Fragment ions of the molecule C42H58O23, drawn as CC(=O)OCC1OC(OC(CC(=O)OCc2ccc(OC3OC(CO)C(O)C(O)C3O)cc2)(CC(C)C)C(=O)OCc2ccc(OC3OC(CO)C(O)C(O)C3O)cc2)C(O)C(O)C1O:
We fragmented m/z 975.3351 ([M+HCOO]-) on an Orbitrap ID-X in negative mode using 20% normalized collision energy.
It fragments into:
w (below 5%): 59.0133 101.0236 113.0238 149.0446 179.0550. m (5-30%): 153.0549 161.0447 221.0659 481.1707. s (above 30% of base peak): 439.1601 661.2350.
